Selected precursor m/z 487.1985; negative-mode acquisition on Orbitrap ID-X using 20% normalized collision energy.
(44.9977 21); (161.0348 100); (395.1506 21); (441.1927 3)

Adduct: [M+HCOO]-
Candidate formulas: C26H26N4O3 (-0.4 ppm), C12H29F3N6O8 (+0.9 ppm), C16H32F2N6O2S2 (+1.5 ppm), C16H32F5N2O4P (-3.8 ppm), C19H31N4O6P (+4.9 ppm); 77 CHNOPSFCl formulas within 5 ppm
Best-fit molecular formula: C26H26N4O3
Predicted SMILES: CCOC(=O)c1ccccc1NC(=O)NCC(c1cccnc1)c1cn(C)c2ccccc12
Proper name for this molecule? ETHYL 2-({[2-(1-METHYL-1H-INDOL-3-YL)-2-(PYRIDIN-3-YL)ETHYL]CARBAMOYL}AMINO)BENZOATE
